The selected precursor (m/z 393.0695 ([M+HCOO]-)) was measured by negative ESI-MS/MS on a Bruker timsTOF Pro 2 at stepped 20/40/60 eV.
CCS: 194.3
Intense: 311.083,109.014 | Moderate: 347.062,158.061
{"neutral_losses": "CH2O2 (formic acid from the adduct) to 347.062", "formula": "C17H17ClN2O2S", "smiles": "C(CC(=O)NC1CCN(c2ccccc2)C1=O)c1ccc(Cl)s1"}
